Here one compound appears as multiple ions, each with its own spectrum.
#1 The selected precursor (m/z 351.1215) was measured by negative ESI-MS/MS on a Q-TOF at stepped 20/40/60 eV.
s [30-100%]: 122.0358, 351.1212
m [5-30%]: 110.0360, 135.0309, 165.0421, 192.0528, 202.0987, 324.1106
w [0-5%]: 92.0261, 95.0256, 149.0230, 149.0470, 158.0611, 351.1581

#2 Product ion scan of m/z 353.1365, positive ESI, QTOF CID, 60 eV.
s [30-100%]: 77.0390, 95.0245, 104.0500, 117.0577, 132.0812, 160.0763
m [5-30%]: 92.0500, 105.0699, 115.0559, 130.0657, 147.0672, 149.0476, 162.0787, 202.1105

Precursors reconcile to 352.1288 from 351.1215 as [M-H]-; 352.1292 from 353.1365 as [M+H]+.
FORMULA	C17H16N6O3
FRAGMENTS	from the [M-H]- precursor, 324.1106 C16H14N5O3-; 192.0528 C7H6N5O2-; 149.0470 C6H5N4O-; 135.0309 C5H3N4O-; 95.0256 C4H3N2O-
SMILES	O=C(Cn1ncn2nccc2c1=O)NC1CC(=O)N(c2ccccc2)C1
